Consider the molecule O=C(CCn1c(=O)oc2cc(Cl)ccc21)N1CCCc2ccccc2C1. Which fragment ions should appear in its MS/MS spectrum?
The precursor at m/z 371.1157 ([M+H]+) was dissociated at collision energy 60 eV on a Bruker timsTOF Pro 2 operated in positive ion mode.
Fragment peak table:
5–30 %: 91.0545,102.0342,131.0860,170.0009. > 30 %: 105.0704,111.0001,138.0111,182.0008.
